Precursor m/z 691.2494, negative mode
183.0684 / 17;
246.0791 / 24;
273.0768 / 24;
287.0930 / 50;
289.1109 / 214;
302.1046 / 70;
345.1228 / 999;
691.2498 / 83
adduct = [2M-H]-
formula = C17H14N8O
precursor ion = C34H27N16O2-
groups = amide; benzene ring
smiles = Cc1nc(-c2cccc(C(=O)Nc3cccc(-c4nnn[nH]4)c3)c2)n[nH]1
instrument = Bruker timsTOF Pro 2
collision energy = 20/40/60 eV combined
ccs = 269.4
